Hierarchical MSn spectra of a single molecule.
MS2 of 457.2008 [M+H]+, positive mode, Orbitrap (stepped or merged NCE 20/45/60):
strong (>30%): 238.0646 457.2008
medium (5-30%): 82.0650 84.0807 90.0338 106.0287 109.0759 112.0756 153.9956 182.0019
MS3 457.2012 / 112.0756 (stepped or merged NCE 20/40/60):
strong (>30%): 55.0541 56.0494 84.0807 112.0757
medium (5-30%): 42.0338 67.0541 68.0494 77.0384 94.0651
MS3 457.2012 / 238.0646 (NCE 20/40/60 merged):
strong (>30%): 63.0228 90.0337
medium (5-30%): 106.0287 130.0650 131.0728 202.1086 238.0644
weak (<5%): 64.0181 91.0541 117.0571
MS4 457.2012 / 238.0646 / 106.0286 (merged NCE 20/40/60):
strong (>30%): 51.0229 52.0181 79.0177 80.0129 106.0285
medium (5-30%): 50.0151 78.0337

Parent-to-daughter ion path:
C22H29N6O3S+, minus C16H19N5O2S gives C6H10NO+
C22H29N6O3S+, minus C12H17N3O gives C10H12N3O2S+, minus C4H8N2OS gives C6H4NO+
Formula: C22H28N6O3S
Structure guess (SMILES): CCC(C)n1nnc2cc(S(=O)(=O)N3CCC(C(=O)NCc4cccnc4)CC3)ccc21
Compound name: 1-{[1-(BUTAN-2-YL)-1H-1,2,3-BENZOTRIAZOL-5-YL]SULFONYL}-N-[(PYRIDIN-3-YL)METHYL]PIPERIDINE-4-CARBOXAMIDE
